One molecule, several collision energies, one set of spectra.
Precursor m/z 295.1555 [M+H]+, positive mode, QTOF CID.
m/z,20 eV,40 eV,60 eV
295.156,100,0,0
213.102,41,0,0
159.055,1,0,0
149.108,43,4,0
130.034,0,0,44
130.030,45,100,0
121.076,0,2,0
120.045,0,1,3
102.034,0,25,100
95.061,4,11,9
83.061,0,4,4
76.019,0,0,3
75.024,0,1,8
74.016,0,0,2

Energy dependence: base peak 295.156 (C17H19N4O+) at low CE -> 102.034 (C7H4N+) at high CE.
{"fragments": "213.102 C13H13N2O+, 149.108 C9H13N2+, 130.030 C8H4NO+, 102.034 C7H4N+, 95.061 C5H7N2+", "formula": "C17H18N4O", "smiles": "Cn1cc(C2CCCCN2C(=O)c2cccc(C#N)c2)cn1", "name": "3-[2-(1-methyl-1H-pyrazol-4-yl)piperidine-1-carbonyl]benzonitrile"}
